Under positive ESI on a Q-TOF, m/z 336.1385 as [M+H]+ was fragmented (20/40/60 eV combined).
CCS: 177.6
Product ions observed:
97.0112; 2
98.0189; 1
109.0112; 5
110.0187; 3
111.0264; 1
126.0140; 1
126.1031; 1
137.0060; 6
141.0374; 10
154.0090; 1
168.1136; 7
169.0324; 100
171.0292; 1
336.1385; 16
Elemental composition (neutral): C16H21N3O3S
Identity: methyl 5-methyl-4-{[4-(5-methyl-1,2,4-oxadiazol-3-yl)piperidin-1-yl]methyl}thiophene-2-carboxylate
Annotation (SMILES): COC(=O)c1cc(CN2CCC(c3noc(C)n3)CC2)c(C)s1
